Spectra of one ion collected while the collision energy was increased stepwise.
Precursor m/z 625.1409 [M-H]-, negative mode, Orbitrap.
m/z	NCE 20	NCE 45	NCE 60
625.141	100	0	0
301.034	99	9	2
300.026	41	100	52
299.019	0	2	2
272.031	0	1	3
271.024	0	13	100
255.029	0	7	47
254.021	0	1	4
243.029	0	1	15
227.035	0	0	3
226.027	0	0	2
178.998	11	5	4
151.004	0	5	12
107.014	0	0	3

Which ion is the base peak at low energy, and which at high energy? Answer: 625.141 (C27H29O17-) and 271.024 (C14H7O6-), respectively.
Question: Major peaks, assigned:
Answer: 301.034 C15H9O7-; 300.026 C15H8O7-; 271.024 C14H7O6-; 255.029 C14H7O5-; 151.004 C7H3O4-
Question: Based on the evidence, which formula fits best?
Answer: C27H30O17
Question: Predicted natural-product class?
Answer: Shikimates and Phenylpropanoids; Flavonoids
Question: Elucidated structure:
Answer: O=c1c(OC2OC(CO)C(OC3OC(CO)C(O)C(O)C3O)C(O)C2O)c(-c2ccc(O)c(O)c2)oc2cc(O)cc(O)c12
Question: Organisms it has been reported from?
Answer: Prunus persica, Prunus dulcis, Prunus avium
